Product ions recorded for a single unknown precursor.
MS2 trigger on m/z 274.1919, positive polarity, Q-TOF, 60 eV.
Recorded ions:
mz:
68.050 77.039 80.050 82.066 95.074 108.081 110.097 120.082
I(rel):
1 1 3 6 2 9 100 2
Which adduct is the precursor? [M+H]+. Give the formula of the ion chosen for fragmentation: C16H24N3O+. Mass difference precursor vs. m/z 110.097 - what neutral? C9H12N2O. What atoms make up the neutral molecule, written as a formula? C16H23N3O. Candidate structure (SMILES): Cc1cccnc1CCNC(=O)C12CCCN1CCC2.
